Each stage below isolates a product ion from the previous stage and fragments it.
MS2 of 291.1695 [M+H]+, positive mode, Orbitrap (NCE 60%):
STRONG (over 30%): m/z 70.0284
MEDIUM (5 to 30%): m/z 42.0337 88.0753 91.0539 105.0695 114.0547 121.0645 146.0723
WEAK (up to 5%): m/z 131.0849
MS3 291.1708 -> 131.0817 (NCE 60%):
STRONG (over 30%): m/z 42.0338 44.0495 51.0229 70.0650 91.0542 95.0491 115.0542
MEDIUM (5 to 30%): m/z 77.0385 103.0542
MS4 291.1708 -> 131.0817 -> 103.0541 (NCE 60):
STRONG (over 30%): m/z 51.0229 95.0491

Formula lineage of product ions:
C16H23N2O3+ -(C11H12O)-> C5H11N2O2+
{"formula": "C16H22N2O3", "smiles": "COc1ccccc1C1(CNC(=O)N2CCOCC2)CC1"}
